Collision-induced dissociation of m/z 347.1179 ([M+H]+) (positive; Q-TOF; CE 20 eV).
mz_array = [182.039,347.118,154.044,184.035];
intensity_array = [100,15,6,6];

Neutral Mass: 346.1100
Candidate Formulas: C16H18N4O3S (+1.9 ppm), C12H23FO8S (+2.5 ppm), C12H22F3N2O2PS (+4.2 ppm), C10H20F2N4O5S (-4.7 ppm), C14H15FN8S (-5.3 ppm); 90 CHNOPSFCl formulas within 10 ppm
Formula: C16H18N4O3S
Fragments: 182.039 C7H8N3OS+, 154.044 C6H8N3S+
Smiles: Cc1cc(N)nc(SCC(=O)Nc2ccc3c(c2)OCCCO3)n1
